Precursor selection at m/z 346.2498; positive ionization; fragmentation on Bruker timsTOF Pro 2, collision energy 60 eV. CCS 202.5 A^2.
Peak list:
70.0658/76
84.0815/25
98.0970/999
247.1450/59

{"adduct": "[M+H]+", "formula": "C20H31N3O2", "name": "2-methyl-N-({4-[(1-methylpiperidin-4-yl)oxy]phenyl}methyl)piperidine-1-carboxamide", "smiles": "CC1CCCCN1C(=O)NCc1ccc(OC2CCN(C)CC2)cc1"}
